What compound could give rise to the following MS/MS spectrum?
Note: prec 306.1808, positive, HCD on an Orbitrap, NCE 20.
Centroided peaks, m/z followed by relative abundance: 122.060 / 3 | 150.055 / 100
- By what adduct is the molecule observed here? [M+H]+
- Anyone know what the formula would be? C16H23N3O3
- Putative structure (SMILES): Cc1ccn(CC(=O)N2CCNC(=O)C2CC(C)C)c(=O)c1
